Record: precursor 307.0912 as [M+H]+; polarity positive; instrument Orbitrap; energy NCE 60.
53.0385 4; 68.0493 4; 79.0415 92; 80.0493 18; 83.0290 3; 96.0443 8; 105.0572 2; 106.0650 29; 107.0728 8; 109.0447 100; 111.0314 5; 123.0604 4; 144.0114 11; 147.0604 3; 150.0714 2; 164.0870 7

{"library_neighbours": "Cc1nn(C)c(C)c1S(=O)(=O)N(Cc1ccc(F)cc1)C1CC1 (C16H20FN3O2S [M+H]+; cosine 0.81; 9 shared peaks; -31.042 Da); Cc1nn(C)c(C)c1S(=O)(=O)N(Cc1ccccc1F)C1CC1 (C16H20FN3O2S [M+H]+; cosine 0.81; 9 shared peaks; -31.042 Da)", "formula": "C15H15FN2O2S", "smiles": "O=S(=O)(c1cccnc1)N(Cc1ccc(F)cc1)C1CC1"}
